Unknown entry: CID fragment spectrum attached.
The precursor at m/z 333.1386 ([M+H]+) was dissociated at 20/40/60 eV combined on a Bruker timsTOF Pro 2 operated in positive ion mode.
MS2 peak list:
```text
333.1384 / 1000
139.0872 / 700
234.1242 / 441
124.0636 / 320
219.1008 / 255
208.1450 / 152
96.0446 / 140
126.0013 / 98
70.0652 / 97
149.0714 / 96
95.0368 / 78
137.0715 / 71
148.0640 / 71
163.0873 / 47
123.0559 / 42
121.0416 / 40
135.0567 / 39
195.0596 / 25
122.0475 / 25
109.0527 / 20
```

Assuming [M+H]+, subtracting the adduct gives 333.1386 - 1.0073 = 332.1313 Da for the neutral.
formula_candidates=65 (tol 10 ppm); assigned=C16H20N4O2S; error=+1.9 ppm; rdbe=9
My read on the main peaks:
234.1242 C12H16N3O2+, loss of C4H5NS
219.1008 C11H13N3O2+, loss of C5H8NS
208.1450 C11H18N3O+, loss of C5H3NOS
149.0714 C8H9N2O+, loss of C8H12N2OS
139.0872 C7H11N2O+, loss of C9H10N2OS
126.0013 C5H4NOS+, loss of C11H17N3O
124.0636 C6H8N2O+, loss of C10H13N2OS
96.0446 C5H6NO+, loss of C11H15N3OS
70.0652 C4H8N+, loss of C12H13N3O2S; pyrrolinium (proline/pyrrolidine immonium)
The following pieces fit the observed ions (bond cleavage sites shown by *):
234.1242 *C(=O)N1CCC(Oc2cccnc2N(C)C)C1
208.1450 *N1CCC(Oc2cccnc2N(C)C)C1
149.0714 *C(*)Oc1cccnc1N(C)C
139.0872 *Oc1cccnc1N(C)C
Our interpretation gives 3-{[2-(dimethylamino)pyridin-3-yl]oxy}-N-(thiophen-3-yl)pyrrolidine-1-carboxamide (C16H20N4O2S): C1CC(Oc2cccnc2N(C)C)CN1C(=O)Nc1ccsc1
